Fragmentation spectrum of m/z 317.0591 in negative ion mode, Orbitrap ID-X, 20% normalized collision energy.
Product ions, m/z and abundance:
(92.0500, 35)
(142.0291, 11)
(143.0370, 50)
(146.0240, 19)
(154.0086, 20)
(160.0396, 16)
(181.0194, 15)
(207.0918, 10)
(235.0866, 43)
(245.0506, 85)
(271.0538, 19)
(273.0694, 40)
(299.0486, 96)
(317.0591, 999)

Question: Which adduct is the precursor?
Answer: [M-H]-
Question: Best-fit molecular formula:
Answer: C15H14N2O4S
Question: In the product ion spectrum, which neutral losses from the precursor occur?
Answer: H2O (water) to 299.0486
Question: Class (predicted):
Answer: Phenylpropanoids and polyketides / Cinnamic acids and derivatives
Question: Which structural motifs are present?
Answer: amide, aniline nitrogen, sulfonamide, benzene ring
Question: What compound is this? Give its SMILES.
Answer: O=C(C=Cc1cccc(S(=O)(=O)Nc2ccccc2)c1)NO
Question: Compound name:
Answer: Belinostat
